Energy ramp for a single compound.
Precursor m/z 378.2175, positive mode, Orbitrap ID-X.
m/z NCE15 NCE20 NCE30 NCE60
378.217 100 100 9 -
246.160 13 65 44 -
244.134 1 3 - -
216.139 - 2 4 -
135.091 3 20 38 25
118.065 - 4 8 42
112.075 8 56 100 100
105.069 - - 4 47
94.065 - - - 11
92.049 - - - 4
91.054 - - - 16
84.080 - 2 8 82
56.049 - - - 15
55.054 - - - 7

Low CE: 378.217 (C23H28N3O2+) most intense. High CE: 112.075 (C6H10NO+) most intense.
Question: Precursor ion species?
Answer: [M+H]+
Question: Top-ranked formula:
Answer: C23H27N3O2
Question: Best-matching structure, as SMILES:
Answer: O=C(NC1CC1c1cccnc1)C1CCN(C(=O)CCc2ccccc2)CC1
